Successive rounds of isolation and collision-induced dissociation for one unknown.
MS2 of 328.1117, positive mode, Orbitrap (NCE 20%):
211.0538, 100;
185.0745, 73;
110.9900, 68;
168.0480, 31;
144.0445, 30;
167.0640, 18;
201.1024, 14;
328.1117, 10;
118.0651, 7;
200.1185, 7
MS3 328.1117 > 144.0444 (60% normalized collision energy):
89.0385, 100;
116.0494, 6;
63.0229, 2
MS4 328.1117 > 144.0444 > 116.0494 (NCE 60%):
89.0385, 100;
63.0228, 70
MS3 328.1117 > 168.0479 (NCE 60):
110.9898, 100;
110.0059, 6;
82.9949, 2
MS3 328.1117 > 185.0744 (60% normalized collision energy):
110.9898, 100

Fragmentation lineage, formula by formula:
C17H18N3O2S+ -(C8H12N2OS)-> C9H6NO+ -(CO)-> C8H6N+
C17H18N3O2S+ -(C9H8N2O)-> C8H10NOS+
C17H18N3O2S+ -(C9H5NO)-> C8H13N2OS+
adduct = [M+H]+
formula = C17H17N3O2S
class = Indolecarboxylic acids and derivatives
smiles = O=C(NCCCNC(=O)c1cccs1)c1cc2ccccc2[nH]1
